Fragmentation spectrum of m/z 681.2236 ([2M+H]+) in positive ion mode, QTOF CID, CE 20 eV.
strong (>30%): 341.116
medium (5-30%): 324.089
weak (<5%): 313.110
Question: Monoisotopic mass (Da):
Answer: 340.1084
Question: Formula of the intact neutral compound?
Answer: C16H13FN6O2
Question: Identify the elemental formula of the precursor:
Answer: C32H27F2N12O4+
Question: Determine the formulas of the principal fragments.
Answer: 341.116 C16H14FN6O2+; 324.089 C16H11FN5O2+
Question: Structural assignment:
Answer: NC(=O)c1ccc(NC(=O)Cn2nnc(-c3cccc(F)c3)n2)cc1
Question: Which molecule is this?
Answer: 4-{2-[5-(3-fluorophenyl)-2H-1,2,3,4-tetrazol-2-yl]acetamido}benzamide
